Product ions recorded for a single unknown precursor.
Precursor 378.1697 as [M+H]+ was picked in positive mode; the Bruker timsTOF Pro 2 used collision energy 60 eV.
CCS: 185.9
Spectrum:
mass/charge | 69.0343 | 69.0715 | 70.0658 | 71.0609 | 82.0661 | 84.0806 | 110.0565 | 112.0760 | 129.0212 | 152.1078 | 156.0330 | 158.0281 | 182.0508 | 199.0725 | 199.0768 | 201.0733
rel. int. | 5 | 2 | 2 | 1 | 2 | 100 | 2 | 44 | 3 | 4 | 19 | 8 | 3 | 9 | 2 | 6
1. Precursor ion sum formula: C18H25ClN5O2+
2. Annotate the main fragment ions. 156.0330 C6H7ClN3+; 152.1078 C9H14NO+; 112.0760 C6H10NO+; 84.0806 C5H10N+; 69.0343 C4H5O+
3. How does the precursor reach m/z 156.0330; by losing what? C12H18N2O2
4. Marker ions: 84.0806 = tetrahydropyridinium (piperidine type)
5. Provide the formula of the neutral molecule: C18H24ClN5O2
6. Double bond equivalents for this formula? 9
7. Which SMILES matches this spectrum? O=C(C1CCCN(C(=O)C2CC2)C1)N1CCN(c2ncncc2Cl)CC1
